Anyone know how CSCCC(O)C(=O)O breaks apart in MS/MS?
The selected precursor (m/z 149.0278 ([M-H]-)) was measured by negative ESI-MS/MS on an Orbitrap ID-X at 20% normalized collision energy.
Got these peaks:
Large [>30%]: 46.9956 149.0271. Medium [5-30%]: 101.0238. Small [<5%]: 43.0184 57.0340.
